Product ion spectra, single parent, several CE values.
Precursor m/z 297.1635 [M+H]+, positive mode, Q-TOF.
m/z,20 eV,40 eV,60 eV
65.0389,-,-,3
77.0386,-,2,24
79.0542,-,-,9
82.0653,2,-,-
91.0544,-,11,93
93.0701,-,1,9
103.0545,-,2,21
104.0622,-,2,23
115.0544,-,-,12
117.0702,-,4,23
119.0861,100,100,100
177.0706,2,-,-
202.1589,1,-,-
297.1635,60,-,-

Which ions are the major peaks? 119.0861 C9H11+; 117.0702 C9H9+; 115.0544 C9H7+; 104.0622 C8H8+; 103.0545 C8H7+; 91.0544 C7H7+; 77.0386 C6H5+. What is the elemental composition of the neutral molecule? C15H24N2O2S. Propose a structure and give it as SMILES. Cc1cccc(CN2CCC(NS(C)(=O)=O)CC2)c1C.
